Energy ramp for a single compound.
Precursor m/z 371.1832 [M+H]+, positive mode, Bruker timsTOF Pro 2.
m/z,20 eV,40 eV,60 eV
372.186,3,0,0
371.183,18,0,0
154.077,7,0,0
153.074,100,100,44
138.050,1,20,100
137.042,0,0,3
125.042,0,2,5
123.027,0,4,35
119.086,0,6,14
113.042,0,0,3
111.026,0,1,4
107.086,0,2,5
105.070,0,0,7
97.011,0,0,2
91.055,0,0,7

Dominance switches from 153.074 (C9H13S+) to 138.050 (C8H10S+) across the collision energy range.
Annotate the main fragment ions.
153.074 C9H13S+, 138.050 C8H10S+, 123.027 C7H7S+, 119.086 C9H11+
Which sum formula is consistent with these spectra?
C18H30N2O2S2
Structure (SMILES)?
CC(C)(C)c1ccc(CN2CCC(N3CCS(=O)(=O)CC3)CC2)s1
